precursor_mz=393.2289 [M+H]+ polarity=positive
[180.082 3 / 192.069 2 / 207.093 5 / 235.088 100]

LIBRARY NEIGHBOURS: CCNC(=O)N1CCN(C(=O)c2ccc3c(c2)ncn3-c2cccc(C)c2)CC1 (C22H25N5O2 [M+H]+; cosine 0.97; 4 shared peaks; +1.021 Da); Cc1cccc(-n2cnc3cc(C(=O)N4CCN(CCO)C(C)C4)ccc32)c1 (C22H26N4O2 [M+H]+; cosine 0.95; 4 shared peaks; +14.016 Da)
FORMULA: C23H28N4O2
FRAGMENTS: 235.088 C15H11N2O+; 207.093 C14H11N2+
SMILES: CCC(CO)N1CCN(C(=O)c2ccc3c(c2)ncn3-c2cccc(C)c2)CC1
INSTRUMENT: Bruker timsTOF Pro 2
COLLISION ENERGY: 40 eV
CCS: 211.8
